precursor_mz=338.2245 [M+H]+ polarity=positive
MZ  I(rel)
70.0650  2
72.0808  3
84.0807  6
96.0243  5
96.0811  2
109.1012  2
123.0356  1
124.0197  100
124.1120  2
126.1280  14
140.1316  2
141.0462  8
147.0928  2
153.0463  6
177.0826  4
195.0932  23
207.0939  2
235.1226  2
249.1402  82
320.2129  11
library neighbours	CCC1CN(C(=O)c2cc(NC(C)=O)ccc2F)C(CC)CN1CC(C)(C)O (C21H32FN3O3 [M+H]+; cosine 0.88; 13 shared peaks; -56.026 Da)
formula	C18H28FN3O2
precursor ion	C18H29FN3O2+
fragments	320.2129 C18H27FN3O+; 249.1402 C14H18FN2O+; 195.0932 C10H12FN2O+; 126.1280 C8H16N+; 124.0197 C6H3FNO+
rdbe	6
smiles	CCC1CN(C(=O)c2ccncc2F)C(CC)CN1CC(C)(C)O
instrument	Bruker timsTOF Pro 2
collision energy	40 eV
ccs	179.4
